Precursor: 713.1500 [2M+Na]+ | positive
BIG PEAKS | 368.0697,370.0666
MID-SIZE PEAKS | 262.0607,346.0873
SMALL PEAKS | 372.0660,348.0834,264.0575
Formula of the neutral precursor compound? C15H20ClNO4S
Identify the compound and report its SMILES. COc1ccc(Cl)c2c1N(C(=O)CS(=O)(=O)C(C)C)CCC2
Which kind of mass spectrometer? Bruker timsTOF Pro 2
Which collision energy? stepped 20/40/60 eV
Collision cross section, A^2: 262.5
